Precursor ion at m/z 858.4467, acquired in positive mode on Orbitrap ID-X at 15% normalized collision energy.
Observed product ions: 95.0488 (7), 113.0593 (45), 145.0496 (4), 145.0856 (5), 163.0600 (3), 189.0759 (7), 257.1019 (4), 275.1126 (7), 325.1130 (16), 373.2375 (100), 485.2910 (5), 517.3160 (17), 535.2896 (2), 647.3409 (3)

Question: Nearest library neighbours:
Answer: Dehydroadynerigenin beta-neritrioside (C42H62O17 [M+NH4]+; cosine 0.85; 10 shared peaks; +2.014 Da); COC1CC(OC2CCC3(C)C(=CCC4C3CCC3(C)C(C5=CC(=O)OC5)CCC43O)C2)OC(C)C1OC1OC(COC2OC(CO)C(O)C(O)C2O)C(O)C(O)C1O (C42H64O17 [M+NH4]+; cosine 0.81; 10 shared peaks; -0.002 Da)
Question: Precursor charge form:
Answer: [M+NH4]+
Question: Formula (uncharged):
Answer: C42H64O17
Question: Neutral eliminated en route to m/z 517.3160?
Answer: C12H23NO10
Question: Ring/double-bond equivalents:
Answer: 11
Question: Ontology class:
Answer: Organooxygen compounds / Carbohydrates and carbohydrate conjugates
Question: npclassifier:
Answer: Terpenoids; Steroids
Question: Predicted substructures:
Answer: lactone, ketone, alcohol, methoxy, glycoside
Question: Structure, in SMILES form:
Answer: C1=C(C2CCC34CCC5CC(OC6CC(OC)C(OC7OC(COC8OC(CO)C(O)C(O)C8O)C(O)C(O)C7O)C(C)O6)CCC5(C)C3CCC2(C)C4=O)COC1=O
Question: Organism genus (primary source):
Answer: Nerium
